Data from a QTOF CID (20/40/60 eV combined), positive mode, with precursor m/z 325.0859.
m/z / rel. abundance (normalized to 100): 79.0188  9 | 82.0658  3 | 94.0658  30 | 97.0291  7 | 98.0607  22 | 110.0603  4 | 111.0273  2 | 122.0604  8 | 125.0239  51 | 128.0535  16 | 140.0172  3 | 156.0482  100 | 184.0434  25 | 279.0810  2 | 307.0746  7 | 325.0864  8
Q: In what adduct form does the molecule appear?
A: [M+H]+
Q: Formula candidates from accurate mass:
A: C14H16N2O5S (+1.9 ppm), C12H10F6N4 (-7.2 ppm), C14H23Cl2O2P (-8.2 ppm); 87 CHNOPSFCl formulas within 10 ppm
Q: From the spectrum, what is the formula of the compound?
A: C14H16N2O5S
Q: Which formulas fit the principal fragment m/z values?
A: 184.0434 C8H10NO2S+; 156.0482 C7H10NOS+; 128.0535 C6H10NS+; 125.0239 C6H5O3+; 122.0604 C7H8NO+; 98.0607 C5H8NO+; 94.0658 C6H8N+; 79.0188 C5H3O+
Q: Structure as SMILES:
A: CC12CCC(=O)N1C(C(=O)NCc1ccc(C(=O)O)o1)CS2
Q: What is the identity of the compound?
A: 5-[({7a-methyl-5-oxo-hexahydropyrrolo[2,1-b][1,3]thiazol-3-yl}formamido)methyl]furan-2-carboxylic acid
